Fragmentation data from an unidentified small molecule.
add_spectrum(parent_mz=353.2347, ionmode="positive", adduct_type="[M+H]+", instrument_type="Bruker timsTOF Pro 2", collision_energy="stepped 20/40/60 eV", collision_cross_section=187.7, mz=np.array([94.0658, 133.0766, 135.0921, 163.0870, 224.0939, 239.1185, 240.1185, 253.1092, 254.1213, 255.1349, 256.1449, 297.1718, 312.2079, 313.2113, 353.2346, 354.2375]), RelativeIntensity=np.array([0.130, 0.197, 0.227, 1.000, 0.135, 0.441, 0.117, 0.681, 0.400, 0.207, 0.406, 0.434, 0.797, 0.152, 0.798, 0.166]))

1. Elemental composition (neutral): C21H28N4O
2. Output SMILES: Cc1ncc(C(=O)N2CCN(C(C)(C)C)c3ccccc32)c(C(C)C)n1
